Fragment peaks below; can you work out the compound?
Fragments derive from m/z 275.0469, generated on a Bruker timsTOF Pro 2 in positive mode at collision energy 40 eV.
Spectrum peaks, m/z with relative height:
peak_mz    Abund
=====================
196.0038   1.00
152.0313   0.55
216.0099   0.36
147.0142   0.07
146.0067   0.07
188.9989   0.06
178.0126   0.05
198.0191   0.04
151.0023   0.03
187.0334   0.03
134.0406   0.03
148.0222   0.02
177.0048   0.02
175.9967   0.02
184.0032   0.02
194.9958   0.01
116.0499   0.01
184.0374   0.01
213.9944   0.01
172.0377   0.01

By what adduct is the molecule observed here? [M+H]+. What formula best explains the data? C11H9F3N2OS. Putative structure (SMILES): CNC(=O)CSc1ccc(C#N)c(C(F)(F)F)c1.
